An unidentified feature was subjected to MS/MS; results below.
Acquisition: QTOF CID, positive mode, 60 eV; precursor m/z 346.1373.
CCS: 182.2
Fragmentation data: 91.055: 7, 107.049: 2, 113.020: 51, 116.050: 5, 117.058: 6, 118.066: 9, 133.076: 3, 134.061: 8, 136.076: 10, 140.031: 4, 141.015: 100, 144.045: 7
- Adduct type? [M+H]+
- Based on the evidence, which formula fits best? C18H17F2N3O2
- Can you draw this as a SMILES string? CCNC(=O)N1CCc2ccc(NC(=O)c3cccc(F)c3F)cc21
